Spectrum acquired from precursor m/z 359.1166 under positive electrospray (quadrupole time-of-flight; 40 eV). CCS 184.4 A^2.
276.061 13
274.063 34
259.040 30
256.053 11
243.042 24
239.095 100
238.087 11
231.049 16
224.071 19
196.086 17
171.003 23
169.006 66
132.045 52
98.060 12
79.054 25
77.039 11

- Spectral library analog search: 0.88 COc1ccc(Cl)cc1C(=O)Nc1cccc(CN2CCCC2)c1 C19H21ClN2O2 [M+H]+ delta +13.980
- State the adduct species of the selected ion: [M+H]+
- Formulas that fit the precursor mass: C19H19ClN2O3 (+2.5 ppm), C14H28Cl2N2S2 (+6.2 ppm), C14H16F6N2O2 (-6.3 ppm), C19H22Cl2F2 (+7.4 ppm); 105 CHNOPSFCl formulas within 10 ppm
- What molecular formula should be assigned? C19H19ClN2O3
- Indicative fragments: 77.039 = phenyl
- Total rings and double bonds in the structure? 11
- Report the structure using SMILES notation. COc1ccc(Cl)cc1C(=O)Nc1cccc(CN2CCCC2=O)c1
